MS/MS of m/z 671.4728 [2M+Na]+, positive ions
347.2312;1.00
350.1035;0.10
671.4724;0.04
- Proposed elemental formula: C18H32N2O3
- Assigned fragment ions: 347.2312 C18H32N2NaO3+
- Instrument: Bruker timsTOF Pro 2
- Which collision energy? 20/40/60 eV combined
- Collision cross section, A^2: 268.7
